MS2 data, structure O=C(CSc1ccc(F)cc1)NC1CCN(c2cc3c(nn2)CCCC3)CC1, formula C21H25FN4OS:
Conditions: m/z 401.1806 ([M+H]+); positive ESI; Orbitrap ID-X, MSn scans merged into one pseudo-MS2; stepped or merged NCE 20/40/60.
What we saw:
+++ (30-100%):
401.180 [C21H26FN4OS+] 216.150 [C13H18N3+] 176.118 [C10H14N3+] 162.102 [C9H12N3+]
++ (5-30%):
188.118 [C11H14N3+] 150.102 [C8H12N3+] 79.054 [C6H7+]
+ (0-5%):
231.161 [C13H19N4+] 215.142 214.134 [C13H16N3+] 135.092 [C8H11N2+] 134.084 [C8H10N2+] 133.076 [C8H9N2+] 106.065 [C7H8N+] 105.045 [C6H5N2+] 82.065 [C5H8N+]
